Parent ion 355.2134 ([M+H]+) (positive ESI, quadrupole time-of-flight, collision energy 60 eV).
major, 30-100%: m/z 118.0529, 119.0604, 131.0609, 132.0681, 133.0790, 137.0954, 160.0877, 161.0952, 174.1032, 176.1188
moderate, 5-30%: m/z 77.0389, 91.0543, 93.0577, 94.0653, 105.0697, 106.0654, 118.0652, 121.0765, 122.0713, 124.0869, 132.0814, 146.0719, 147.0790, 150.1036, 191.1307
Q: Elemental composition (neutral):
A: C20H26N4O2
Q: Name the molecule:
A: 1-{2-[6-(dimethylamino)pyridazin-3-yl]pyrrolidin-1-yl}-2-(2,6-dimethylphenoxy)ethan-1-one
Q: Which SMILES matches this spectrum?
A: Cc1cccc(C)c1OCC(=O)N1CCCC1c1ccc(N(C)C)nn1
